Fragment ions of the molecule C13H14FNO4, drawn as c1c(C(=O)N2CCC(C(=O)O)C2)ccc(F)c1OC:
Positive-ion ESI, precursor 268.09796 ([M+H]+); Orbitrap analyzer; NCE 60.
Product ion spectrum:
- big peaks, 30-100%: 95.04872 / 113.03931 [C6H6FO+] / 143.04990 / 153.03412 [C8H6FO2+]
- mid-size peaks, 5-30%: 77.03818 [C6H5+] / 97.04439 [C6H6F+] / 110.01582 [C6H3FO+] / 125.03936 [C7H6FO+]
- small peaks, 0-5%: 51.02271 [C4H3+] / 53.03830 [C4H5+] / 70.06478 [C4H8N+] / 75.02255 [C6H3+] / 111.02367 [C6H4FO+]
